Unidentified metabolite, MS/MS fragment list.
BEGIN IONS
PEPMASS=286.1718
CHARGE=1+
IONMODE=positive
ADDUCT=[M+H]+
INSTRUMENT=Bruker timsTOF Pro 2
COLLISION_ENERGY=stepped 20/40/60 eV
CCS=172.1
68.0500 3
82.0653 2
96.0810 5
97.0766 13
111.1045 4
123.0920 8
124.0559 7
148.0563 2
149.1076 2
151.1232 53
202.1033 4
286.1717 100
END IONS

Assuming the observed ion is [M+H]+, M is 286.1718 - 1.0073 = 285.1645 Da.
13 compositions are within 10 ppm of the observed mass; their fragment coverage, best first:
C17H20FN3 +1.4 ppm, 100%
C14H21F2N3O -2.6 ppm, 94%
C9H19N9O2 -5.8 ppm, 87%
The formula C17H20FN3 best accounts for the observed fragments, at +1.4 ppm and RDBE 9.
Interpreting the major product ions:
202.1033 C13H13FN+, loss of C4H8N2
151.1232 C9H15N2+, loss of C8H6FN
123.0920 C7H11N2+, loss of C10H10FN
97.0766 C5H9N2+, loss of C12H12FN
96.0810 C6H10N+, loss of C11H11FN2
These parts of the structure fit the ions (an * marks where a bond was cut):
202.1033 *CCC(CC*)c1c[nH]c2cc(F)ccc12
151.1232 *C1CCN(CCCC#N)CC1
96.0810 *CN1CCC(*)CC1
Everything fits 4-[4-(6-fluoro-1H-indol-3-yl)piperidin-1-yl]butanenitrile, C17H20FN3, SMILES N#CCCCN1CCC(c2c[nH]c3cc(F)ccc23)CC1.
